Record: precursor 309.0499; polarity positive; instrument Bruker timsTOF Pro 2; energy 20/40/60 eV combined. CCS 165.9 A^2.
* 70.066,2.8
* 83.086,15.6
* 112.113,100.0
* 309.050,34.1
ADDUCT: [M+H]+
FORMULA: C11H17ClN2O2S2
FRAGMENTS: 112.113 C7H14N+, 83.086 C6H11+
RDBE: 4
GROUPS: secondary amine, sulfonamide, piperidine, thiophene, aryl chloride
SMILES: CC1(C)CNCCC1NS(=O)(=O)c1sccc1Cl
NAME: 3-chloro-N-(3,3-dimethylpiperidin-4-yl)thiophene-2-sulfonamide
